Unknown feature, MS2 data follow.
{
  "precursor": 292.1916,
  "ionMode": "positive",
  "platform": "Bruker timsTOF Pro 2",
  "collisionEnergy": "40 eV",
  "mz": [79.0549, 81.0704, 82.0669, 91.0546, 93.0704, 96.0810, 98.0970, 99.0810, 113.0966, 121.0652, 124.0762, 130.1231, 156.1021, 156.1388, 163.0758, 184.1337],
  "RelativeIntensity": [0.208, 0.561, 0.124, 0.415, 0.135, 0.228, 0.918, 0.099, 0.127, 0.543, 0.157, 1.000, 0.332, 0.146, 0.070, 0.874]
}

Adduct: [M+H]+. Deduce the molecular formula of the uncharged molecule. C17H25NO3. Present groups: amide, methoxy, benzene ring, pyrrolidine. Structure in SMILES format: COCC1(C)CCN(C(=O)CCOc2cccc(C)c2)C1.
